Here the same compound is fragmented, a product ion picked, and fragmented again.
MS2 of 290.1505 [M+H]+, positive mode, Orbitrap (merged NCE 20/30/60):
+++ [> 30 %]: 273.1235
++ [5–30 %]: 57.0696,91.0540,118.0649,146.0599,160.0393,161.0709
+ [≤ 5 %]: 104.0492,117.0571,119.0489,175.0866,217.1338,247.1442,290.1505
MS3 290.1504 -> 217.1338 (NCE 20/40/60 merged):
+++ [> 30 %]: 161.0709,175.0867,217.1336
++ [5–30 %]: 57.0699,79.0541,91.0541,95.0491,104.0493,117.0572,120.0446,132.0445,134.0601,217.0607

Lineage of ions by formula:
C15H20N3O3+ -(C2H3NO2)-> C13H17N2O+
{"formula": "C15H19N3O3", "smiles": "Cc1ccc(C(N)=O)cc1N1C(=O)CN(CC(C)C)C1=O"}
